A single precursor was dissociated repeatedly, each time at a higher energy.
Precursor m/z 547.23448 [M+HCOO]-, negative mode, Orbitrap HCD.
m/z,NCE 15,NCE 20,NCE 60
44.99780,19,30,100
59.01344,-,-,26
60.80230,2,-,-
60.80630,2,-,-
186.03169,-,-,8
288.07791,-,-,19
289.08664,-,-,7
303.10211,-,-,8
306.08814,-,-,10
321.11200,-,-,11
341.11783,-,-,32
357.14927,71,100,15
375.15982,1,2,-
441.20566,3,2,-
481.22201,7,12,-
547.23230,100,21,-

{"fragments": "481.22201 C28H33O7-, 59.01344 C2H3O2-, 44.99780 CHO2-", "formula": "C28H35FO7", "class": "Steroids and steroid derivatives / Pregnane steroids", "name": "amcinonide", "smiles": "CC(=O)OCC(=O)C12OC3(CCCC3)OC1CC1C3CCC4=CC(=O)C=CC4(C)C3(F)C(O)CC12C"}
